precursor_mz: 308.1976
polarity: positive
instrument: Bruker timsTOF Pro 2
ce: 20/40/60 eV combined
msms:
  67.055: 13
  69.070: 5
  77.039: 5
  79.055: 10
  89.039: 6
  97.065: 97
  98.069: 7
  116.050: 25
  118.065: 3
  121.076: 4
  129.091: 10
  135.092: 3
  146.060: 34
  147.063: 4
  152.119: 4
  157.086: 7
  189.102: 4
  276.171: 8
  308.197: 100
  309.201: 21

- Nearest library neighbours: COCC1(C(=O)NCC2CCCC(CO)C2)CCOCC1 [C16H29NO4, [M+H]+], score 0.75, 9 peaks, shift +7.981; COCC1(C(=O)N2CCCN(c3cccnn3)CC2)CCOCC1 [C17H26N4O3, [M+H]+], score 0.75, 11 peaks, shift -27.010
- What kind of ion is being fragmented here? [M+H]+
- Formulas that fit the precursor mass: C16H25N3O3 (+2.4 ppm), C14H30NO4P (-3.0 ppm), C14H27F2N3S (+3.1 ppm); 14 CHNOPSFCl formulas within 10 ppm
- Which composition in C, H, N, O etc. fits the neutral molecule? C16H25N3O3
- Assign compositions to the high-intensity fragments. 116.050 C8H6N+; 97.065 C6H9O+; 67.055 C5H7+
- What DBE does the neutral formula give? 6
- Structure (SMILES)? COCC1(C(=O)N2CCC(c3ncc[nH]3)CC2)CCOCC1
